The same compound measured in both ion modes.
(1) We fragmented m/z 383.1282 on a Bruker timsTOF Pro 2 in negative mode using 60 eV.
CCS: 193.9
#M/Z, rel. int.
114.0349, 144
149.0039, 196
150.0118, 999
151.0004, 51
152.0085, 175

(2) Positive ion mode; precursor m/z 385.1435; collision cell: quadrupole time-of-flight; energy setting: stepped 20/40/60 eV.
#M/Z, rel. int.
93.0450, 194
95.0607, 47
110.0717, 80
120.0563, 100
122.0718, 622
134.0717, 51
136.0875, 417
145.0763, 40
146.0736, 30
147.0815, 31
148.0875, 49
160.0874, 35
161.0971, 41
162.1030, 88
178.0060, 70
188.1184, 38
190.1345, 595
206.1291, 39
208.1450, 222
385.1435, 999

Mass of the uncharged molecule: 384.1355 from 383.1282 as [M-H]-; 384.1362 from 385.1435 as [M+H]+.
Q: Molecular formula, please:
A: C20H21ClN4O2
Q: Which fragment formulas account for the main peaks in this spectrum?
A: from the [M-H]- precursor, 150.0118 C8H5ClN-, 149.0039 C8H4ClN-, 114.0349 C8H4N-
Q: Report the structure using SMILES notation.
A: O=C(Nc1cccnc1N1CCC(CO)CC1)c1cc2ccc(Cl)cc2[nH]1
Q: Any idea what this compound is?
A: 6-chloro-N-{2-[4-(hydroxymethyl)piperidin-1-yl]pyridin-3-yl}-1H-indole-2-carboxamide
